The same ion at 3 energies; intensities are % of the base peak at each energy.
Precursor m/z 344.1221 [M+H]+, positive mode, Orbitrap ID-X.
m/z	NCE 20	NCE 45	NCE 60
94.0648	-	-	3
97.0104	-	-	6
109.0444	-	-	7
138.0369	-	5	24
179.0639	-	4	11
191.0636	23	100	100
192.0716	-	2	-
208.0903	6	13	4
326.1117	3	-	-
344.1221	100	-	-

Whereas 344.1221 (C18H19FN3OS+) is the most intense fragment under gentle conditions, 191.0636 (C10H11N2S+) prevails under harsh ones.
1. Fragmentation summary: 208.0903 C10H14N3S+; 191.0636 C10H11N2S+; 179.0639 C9H11N2S+
2. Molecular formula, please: C18H18FN3OS
3. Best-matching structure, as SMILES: c1(-c2cn(C)c(CCNC(=O)Cc3ccc(F)cc3)n2)cccs1
